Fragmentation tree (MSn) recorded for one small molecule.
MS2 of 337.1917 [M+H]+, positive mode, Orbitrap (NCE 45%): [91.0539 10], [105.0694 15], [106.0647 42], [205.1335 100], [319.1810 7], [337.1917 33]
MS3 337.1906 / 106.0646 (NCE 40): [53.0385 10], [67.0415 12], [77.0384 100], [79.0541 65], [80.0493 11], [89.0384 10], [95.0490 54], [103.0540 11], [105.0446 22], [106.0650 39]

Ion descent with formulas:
C21H25N2O2+, minus C14H17NO2 gives C7H8N+
{"formula": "C21H24N2O2", "smiles": "Cc1cc(NC(=O)CCc2ccccc2)ccc1N1CCCCC1=O", "name": "N-[3-methyl-4-(2-oxopiperidin-1-yl)phenyl]-3-phenylpropanamide"}
